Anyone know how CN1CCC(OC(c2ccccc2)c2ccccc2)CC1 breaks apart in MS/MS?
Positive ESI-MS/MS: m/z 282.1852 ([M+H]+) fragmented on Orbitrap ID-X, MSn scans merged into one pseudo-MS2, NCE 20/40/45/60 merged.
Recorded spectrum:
(167.0855, 100)(C13H11+) (165.0698, 68)(C13H9+) (152.0619, 44) (116.1069, 26)(C6H14NO+) (282.1850, 25)(C19H24NO+) (163.0541, 14)(C13H7+) (164.0619, 11)(C13H8+) (166.0777, 10)(C13H10+) (114.0913, 9)(C6H12NO+) (44.0495, 9)(C2H6N+) (150.0463, 8) (128.0620, 5)(C10H8+)
